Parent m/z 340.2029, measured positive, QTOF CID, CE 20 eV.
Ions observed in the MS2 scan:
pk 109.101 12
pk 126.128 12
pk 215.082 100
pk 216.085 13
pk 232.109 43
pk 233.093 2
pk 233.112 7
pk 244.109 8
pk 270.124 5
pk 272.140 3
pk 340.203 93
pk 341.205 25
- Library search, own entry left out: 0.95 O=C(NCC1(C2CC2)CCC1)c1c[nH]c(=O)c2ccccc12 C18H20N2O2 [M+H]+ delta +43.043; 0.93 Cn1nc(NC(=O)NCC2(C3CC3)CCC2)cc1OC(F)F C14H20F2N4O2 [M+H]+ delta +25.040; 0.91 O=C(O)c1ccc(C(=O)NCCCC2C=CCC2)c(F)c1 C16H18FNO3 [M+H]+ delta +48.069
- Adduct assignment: [M+H-H2O]+
- Which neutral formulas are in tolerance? C18H32NO4P (-2.0 ppm), C10H28FN9O2S (-2.5 ppm), C20H27N3O3 (+2.6 ppm), C13H24FN9O2 (+7.0 ppm); 41 CHNOPSFCl formulas within 10 ppm
- Suggest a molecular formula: C20H27N3O3
- Which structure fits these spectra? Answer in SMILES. c1c(OC)cccc1-c1nc(C(=O)NCC2(C(O)C(C)C)CC2)c(C)[nH]1
